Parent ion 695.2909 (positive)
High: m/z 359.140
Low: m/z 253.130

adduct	[2M+Na]+
formula	C17H24N2O3S
fragments	359.140 C17H24N2NaO3S+
instrument	Bruker timsTOF Pro 2
collision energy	40 eV
ccs	247.9
